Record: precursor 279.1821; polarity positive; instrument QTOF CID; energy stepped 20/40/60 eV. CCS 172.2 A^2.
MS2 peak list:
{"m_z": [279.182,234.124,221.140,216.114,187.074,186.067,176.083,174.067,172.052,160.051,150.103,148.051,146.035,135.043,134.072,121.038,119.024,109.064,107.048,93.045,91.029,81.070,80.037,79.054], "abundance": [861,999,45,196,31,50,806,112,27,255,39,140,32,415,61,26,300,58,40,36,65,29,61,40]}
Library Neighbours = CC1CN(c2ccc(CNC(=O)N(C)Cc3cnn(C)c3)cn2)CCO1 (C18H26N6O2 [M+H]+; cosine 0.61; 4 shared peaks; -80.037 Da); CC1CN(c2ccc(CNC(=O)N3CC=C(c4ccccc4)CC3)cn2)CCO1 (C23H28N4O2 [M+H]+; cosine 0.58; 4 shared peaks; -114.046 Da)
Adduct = [M+H]+
Neutral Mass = 278.1743
Formula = C14H22N4O2
Precursor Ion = C14H23N4O2+
Smiles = CCNC(=O)Nc1ccc(N2CC(C)OC(C)C2)nc1
